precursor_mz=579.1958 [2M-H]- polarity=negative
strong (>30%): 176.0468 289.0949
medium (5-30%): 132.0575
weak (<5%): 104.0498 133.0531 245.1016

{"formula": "C13H14N4O4", "precursor_ion": "C26H27N8O8-", "smiles": "Cn1nnc2cc(C(=O)N3CCOCC3C(=O)O)ccc21", "instrument": "Bruker timsTOF Pro 2", "collision_energy": "20/40/60 eV combined", "ccs": "223.2"}
